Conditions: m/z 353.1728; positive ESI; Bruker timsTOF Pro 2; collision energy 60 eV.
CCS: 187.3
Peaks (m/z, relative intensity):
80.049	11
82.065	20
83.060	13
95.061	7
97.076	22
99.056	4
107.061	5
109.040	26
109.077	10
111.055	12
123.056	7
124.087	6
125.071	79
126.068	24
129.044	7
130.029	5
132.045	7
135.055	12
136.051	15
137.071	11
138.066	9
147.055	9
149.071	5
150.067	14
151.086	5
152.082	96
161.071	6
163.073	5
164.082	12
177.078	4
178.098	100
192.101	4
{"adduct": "[M+H]+", "formula": "C18H20N6O2", "smiles": "Cn1ccnc(N2CCN(Cc3nc4ccccc4c(=O)[nH]3)CC2)c1=O"}
